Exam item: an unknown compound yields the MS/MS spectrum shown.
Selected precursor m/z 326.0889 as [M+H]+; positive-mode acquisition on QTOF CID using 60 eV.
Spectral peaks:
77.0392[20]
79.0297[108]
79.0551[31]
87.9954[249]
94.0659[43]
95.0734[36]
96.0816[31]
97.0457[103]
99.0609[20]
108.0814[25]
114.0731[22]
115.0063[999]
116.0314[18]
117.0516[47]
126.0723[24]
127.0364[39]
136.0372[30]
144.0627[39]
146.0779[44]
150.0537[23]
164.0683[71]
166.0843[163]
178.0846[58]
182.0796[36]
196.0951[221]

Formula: C12H15ClF3N3O2
Smiles: O=C(Cn1cc(Cl)cn1)N1CCC(CO)(C(F)(F)F)CC1
